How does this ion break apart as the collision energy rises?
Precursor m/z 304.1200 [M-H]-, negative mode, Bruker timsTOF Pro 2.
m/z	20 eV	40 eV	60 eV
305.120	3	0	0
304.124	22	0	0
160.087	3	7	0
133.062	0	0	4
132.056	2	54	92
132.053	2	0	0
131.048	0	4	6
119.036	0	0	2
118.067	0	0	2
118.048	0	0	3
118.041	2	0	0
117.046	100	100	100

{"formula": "C17H15N5O", "smiles": "CCn1c(NC(=O)c2n[nH]c3ccccc23)nc2ccccc21"}
